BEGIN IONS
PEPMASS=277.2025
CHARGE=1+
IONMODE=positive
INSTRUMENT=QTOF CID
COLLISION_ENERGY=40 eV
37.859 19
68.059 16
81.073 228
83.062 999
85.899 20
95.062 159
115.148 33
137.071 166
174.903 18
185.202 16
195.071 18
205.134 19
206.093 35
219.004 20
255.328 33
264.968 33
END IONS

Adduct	[M+H]+
Formula	C15H24N4O
Smiles	Cc1n[nH]cc1CNC(=O)NC1CC1C1CCCCC1
